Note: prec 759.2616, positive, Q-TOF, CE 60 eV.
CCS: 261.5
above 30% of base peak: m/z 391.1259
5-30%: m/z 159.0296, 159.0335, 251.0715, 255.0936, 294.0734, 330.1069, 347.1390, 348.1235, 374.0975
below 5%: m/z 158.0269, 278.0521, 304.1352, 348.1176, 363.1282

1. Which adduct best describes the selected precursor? [2M+Na]+
2. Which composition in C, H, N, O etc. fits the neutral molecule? C20H20N2O5
3. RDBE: 12
4. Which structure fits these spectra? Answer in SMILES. NC(=O)c1ccccc1OCc1cccc(C(=O)N2CCCC2C(=O)O)c1
5. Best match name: (2R)-1-{3-[(2-carbamoylphenoxy)methyl]benzoyl}pyrrolidine-2-carboxylic acid
